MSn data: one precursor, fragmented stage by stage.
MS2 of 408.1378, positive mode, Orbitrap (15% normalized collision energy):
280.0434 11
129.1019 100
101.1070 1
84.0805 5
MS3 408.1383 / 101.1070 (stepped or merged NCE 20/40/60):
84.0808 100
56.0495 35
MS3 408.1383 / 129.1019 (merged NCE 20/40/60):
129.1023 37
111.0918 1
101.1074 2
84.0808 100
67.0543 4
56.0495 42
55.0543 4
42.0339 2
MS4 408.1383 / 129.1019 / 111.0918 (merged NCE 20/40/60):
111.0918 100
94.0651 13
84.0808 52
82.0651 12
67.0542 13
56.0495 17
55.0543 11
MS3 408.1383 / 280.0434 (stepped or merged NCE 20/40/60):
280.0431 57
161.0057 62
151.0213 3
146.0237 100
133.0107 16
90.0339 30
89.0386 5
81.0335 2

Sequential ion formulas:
C22H22N3O3S+, minus C17H9NO3S gives C5H13N2+
C22H22N3O3S+, minus C16H9NO2S gives C6H13N2O+, minus H2O gives C6H11N2+
C22H22N3O3S+, minus C6H12N2O gives C16H10NO2S+
1. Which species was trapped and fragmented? [M+H]+
2. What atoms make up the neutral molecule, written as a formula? C22H21N3O3S
3. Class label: Organoheterocyclic compounds > Benzothiophenes > 1-benzothiophenes
4. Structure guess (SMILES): O=C(Nc1ccccc1C(=O)NC1CCCCNC1=O)c1cc2ccccc2s1
5. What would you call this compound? ANA-12
